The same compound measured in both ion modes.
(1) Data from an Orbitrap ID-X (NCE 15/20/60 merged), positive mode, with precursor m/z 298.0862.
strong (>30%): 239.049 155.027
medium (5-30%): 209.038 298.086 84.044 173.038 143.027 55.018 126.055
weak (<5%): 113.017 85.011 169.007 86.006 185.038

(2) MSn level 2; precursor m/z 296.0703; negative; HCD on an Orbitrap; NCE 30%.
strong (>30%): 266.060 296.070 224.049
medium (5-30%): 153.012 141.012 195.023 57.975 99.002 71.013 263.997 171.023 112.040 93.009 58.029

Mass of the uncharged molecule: 297.0789 from 298.0862 as [M+H]+, 297.0776 from 296.0703 as [M-H]-.
Question: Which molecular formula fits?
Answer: C12H15N3O4S
Question: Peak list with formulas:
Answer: from the [M+H]+ precursor, 239.049 C10H11N2O3S+, 209.038 C9H9N2O2S+, 173.038 C6H9N2O2S+, 155.027 C6H7N2OS+, 84.044 C4H6NO+
Question: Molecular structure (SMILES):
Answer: CC(=O)N1CC(C(=O)Nc2ncc(C3(O)COC3)s2)C1
